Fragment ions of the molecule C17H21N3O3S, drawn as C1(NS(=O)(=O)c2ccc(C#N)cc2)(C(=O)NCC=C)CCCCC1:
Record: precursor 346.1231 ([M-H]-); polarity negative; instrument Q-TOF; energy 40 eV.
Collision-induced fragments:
102.0344:97[C7H4N-] 116.0506:26 117.0462:999 118.0302:60 157.0769:80 165.9969:44[C7H4NO2S-] 169.0762:26 181.0073:720[C7H5N2O2S-] 197.1081:382 225.1027:24 282.1598:20
Ion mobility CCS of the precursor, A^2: 180.6
